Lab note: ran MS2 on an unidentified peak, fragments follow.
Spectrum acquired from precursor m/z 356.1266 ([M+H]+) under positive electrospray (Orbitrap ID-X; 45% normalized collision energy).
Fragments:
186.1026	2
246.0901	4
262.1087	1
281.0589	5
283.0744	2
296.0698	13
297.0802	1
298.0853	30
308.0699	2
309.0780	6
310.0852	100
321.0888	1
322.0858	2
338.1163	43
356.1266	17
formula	C18H18ClN5O
class	Benzenoids > Benzene and substituted derivatives > Aniline and substituted anilines
smiles	OCCCNc1cc(-c2ccnc(Nc3cccc(Cl)c3)n2)ccn1
